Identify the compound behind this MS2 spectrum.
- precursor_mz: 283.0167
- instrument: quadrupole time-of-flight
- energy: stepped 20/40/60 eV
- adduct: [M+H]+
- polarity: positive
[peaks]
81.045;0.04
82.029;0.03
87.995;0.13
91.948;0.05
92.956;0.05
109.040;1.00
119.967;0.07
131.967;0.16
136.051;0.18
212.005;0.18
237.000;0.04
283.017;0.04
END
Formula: C9H7ClN6OS
Smiles: Cn1ncc2c(=O)n(Cc3ncc(Cl)s3)nnc21
